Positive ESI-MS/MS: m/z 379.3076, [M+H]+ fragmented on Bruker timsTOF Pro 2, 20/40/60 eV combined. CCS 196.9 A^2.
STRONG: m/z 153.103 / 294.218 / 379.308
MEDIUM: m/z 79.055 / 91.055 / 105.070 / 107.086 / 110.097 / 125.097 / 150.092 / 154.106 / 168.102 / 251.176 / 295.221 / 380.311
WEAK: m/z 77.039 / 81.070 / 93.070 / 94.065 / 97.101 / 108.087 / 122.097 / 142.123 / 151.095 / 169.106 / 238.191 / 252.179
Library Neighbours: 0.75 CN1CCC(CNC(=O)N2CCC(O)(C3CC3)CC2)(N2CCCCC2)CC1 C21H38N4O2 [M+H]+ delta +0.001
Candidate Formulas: C18H39FN4O3 (-0.8 ppm), C21H38N4O2 (+2.2 ppm), C16H39ClN8 (+4.5 ppm), C20H42O6 (+5.8 ppm), C14H35FN10O (+6.3 ppm); 14 CHNOPSFCl formulas within 10 ppm
Formula: C21H38N4O2
Smiles: CN1CCC(CNC(=O)N2CC3CCC2C(CO)C3)(N2CCCCC2)CC1
